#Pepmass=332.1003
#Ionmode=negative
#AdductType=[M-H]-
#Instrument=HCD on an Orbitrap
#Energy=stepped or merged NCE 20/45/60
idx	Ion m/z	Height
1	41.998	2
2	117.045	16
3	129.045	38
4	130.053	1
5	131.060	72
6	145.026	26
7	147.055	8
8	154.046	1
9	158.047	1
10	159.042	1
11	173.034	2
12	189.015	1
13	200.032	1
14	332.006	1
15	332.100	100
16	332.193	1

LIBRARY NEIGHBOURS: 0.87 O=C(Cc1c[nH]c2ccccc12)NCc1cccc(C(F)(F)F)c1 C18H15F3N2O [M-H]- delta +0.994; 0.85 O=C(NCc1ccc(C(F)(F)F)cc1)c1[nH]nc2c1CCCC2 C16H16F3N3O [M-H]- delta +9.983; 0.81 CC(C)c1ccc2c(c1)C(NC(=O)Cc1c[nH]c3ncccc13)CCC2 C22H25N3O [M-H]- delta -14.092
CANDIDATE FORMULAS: C14H15N5O5 (+0.8 ppm), C12H17F2N5O2S (+1.4 ppm), C17H14F3N3O (-4.0 ppm), C7H18ClF2N9S (+4.0 ppm), C9H24ClN5O2S2 (+4.7 ppm); 35 CHNOPSFCl formulas within 5 ppm
FORMULA: C17H14F3N3O
FRAGMENTS: 145.026 C7H4F3-; 131.060 C8H7N2-; 129.045 C8H5N2-
GROUPS: amide, benzene ring, pyridine, trifluoromethyl
SMILES: O=C(Cc1c[nH]c2ncccc12)NCc1ccc(C(F)(F)F)cc1
NAME: 2-{1H-PYRROLO[2,3-B]PYRIDIN-3-YL}-N-{[4-(TRIFLUOROMETHYL)PHENYL]METHYL}ACETAMIDE
